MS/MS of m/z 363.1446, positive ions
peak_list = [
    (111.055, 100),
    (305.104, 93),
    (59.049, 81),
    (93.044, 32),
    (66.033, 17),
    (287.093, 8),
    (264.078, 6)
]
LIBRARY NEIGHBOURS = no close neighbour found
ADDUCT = [M]+
FORMULA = C20H19N4O3+
PRECURSOR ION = C20H19N4O3+
FRAGMENTS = 305.104 C17H13N4O2+, 93.044 C5H5N2+, 59.049 C3H7O+
SMILES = COCCn1c2c([n+](Cc3cnccn3)c1C)C(=O)c1ccccc1C2=O
NAME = Sepantronium
INSTRUMENT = Orbitrap ID-X
COLLISION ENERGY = NCE 45
